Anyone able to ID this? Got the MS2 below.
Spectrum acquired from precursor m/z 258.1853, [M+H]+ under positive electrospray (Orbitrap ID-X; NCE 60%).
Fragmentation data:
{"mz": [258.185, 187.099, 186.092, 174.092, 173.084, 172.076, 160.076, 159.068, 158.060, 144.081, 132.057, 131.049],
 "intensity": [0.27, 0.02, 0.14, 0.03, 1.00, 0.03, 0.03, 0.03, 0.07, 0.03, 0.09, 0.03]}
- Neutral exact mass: 257.1780
- Precursor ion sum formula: C17H24NO+
- Major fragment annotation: 186.092 C12H12NO+, 173.084 C11H11NO+, 172.076 C11H10NO+, 159.068 C10H9NO+, 158.060 C10H8NO+
- Assignment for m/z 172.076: C11H10NO+
- Deduce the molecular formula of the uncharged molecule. C17H23NO
- State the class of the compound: Quinolines and derivatives
- Annotated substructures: benzene ring, pyridine
- Structure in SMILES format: CCCCCCCc1cc(=O)c2ccccc2n1C
- Common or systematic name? Schinifoline
